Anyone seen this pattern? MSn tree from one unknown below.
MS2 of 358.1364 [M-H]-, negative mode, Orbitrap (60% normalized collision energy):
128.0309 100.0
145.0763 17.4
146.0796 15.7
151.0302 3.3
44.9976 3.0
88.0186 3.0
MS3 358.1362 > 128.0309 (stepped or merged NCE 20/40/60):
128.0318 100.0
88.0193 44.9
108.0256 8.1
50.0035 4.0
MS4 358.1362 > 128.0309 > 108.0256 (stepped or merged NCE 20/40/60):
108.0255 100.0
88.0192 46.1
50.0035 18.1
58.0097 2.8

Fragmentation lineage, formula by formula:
C19H18F2N3O2- -(C13H14N2O2)-> C6H4F2N- -(FH)-> C6H3FN-
Q: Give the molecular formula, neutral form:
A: C19H19F2N3O2
Q: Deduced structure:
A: c1ccc(F)c(NC(=O)NCC2CC(=O)N(c3ccc(C)cc3)C2)c1F
